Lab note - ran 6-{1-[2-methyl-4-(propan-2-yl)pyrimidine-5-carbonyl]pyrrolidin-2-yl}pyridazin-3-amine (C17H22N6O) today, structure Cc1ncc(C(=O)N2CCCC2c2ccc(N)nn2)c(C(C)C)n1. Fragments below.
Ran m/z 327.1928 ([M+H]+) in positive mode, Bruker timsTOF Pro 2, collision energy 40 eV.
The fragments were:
over 30%:
148.087; 163.087
5 to 30%:
94.065; 96.056; 118.065; 131.061; 133.065; 135.092; 136.085; 145.076; 146.073; 165.114
CCS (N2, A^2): 182.7
